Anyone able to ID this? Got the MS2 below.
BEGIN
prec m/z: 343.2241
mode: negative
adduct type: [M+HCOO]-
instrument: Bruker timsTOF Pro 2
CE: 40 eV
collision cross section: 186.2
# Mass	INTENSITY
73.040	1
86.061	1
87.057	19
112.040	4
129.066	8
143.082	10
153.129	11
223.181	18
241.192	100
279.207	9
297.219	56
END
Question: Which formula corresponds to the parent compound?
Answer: C16H30N2O3
Question: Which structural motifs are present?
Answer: amide, alcohol
Question: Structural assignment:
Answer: CCC(=O)NCC(=O)NCC1(O)CCC(C(C)(C)C)CC1
